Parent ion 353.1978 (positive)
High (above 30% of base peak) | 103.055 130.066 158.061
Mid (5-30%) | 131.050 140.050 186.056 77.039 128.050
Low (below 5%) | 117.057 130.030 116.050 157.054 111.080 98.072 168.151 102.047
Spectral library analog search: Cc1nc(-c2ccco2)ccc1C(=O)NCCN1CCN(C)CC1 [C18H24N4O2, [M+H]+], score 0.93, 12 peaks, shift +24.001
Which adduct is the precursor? [M+H]+
Monoisotopic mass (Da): 352.1899
Which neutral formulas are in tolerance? C20H24N4O2 (+1.7 ppm), C15H24F4N4O (+5.4 ppm), C15H30FN2O4P (-6.2 ppm), C20H29FO2S (+9.4 ppm); 42 CHNOPSFCl formulas within 10 ppm
Formula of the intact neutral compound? C20H24N4O2
Identify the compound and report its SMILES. Cc1nc(-c2ccco2)ccc1C(=O)Nc1cc(CC(C)(C)C)nn1C
Instrument: Bruker timsTOF Pro 2
Collision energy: 60 eV
CCS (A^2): 198.4
